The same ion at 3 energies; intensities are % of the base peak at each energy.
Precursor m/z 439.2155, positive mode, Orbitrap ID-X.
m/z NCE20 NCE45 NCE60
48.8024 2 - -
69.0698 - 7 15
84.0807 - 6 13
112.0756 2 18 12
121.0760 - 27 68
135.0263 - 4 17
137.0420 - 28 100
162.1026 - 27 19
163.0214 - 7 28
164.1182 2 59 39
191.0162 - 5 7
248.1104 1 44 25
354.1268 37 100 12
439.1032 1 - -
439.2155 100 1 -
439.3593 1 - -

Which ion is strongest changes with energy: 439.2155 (C24H31N4O2S+) at the low end, 137.0420 (C8H9S+) at the high end.
Adduct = [M+H]+
Fragments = 354.1268 C19H20N3O2S+, 248.1104 C14H18NOS+, 164.1182 C9H14N3+, 163.0214 C9H7OS+, 162.1026 C9H12N3+, 137.0420 C8H9S+, 135.0263 C8H7S+, 121.0760 C7H9N2+
Formula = C24H30N4O2S
Name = 1-[2-(PIPERIDINE-1-CARBONYL)-4,5,6,7-TETRAHYDRO-1-BENZOTHIOPHENE-5-CARBONYL]-4-(PYRIDIN-2-YL)PIPERAZINE
Smiles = O=C(c1cc2c(s1)CCC(C(=O)N1CCN(c3ccccn3)CC1)C2)N1CCCCC1
